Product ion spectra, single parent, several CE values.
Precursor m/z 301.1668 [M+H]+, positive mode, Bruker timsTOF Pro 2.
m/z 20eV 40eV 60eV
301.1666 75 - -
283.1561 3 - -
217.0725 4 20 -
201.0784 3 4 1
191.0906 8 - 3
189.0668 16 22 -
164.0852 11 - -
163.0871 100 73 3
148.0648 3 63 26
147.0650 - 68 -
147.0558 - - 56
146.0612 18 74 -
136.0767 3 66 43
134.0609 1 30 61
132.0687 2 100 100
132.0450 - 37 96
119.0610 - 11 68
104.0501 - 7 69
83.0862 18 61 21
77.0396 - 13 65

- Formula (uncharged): C16H20N4O2
- Propose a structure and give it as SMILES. C=C(C)CC(C)C(=O)Nc1cn(-c2cccc(OC)c2)nn1
